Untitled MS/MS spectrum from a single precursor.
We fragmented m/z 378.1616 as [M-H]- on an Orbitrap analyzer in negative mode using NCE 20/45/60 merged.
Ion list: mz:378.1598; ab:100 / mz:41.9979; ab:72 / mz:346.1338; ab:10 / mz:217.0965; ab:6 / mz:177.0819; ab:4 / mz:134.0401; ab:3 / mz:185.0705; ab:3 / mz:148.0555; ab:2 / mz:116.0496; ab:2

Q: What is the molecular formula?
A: C22H22FN3O2
Q: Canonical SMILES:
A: COCCn1cc(C(=O)NCCc2c[nH]c3ccc(F)cc23)c2ccccc21
Q: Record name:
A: N-[2-(5-fluoro-1H-indol-3-yl)ethyl]-1-(2-methoxyethyl)-1H-indole-3-carboxamide
